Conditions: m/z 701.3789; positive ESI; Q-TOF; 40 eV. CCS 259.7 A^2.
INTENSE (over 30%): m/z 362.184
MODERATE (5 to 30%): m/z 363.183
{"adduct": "[2M+Na]+", "formula": "C20H25N3O2", "fragments": "362.184 C20H25N3NaO2+", "rdbe": "10"}
